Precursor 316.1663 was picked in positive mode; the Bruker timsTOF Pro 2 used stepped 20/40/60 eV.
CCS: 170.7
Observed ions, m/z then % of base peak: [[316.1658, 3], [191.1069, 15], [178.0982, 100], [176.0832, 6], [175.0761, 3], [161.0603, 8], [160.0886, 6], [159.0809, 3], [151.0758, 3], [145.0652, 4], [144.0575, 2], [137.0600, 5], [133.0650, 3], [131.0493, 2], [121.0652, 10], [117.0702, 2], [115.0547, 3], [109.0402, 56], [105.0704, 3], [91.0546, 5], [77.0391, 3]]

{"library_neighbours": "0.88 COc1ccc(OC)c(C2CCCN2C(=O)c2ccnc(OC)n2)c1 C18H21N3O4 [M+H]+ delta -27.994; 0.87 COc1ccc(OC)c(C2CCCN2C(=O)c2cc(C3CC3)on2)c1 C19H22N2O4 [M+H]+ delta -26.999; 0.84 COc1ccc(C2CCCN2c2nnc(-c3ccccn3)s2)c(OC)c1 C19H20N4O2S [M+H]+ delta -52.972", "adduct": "[M+H]+", "formula": "C17H21N3O3", "precursor_ion": "C17H22N3O3+", "fragments": "191.1069 C12H15O2+, 178.0982 C9H12N3O+, 109.0402 C5H5N2O+", "smiles": "COc1ccc(C2CCCN2c2nc(C3CC3)no2)c(OC)c1"}
